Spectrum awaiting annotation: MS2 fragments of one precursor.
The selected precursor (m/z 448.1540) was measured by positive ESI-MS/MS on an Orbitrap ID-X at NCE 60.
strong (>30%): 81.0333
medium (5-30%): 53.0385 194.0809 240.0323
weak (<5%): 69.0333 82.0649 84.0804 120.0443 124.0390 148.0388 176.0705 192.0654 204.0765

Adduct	[M+H]+
Formula	C21H25N3O6S
Smiles	CCC1Oc2ccc(S(=O)(=O)N3CCC(C(=O)NCc4ccco4)CC3)cc2NC1=O
Name	1-[(2-ETHYL-3-OXO-3,4-DIHYDRO-2H-1,4-BENZOXAZIN-6-YL)SULFONYL]-N-[(FURAN-2-YL)METHYL]PIPERIDINE-4-CARBOXAMIDE
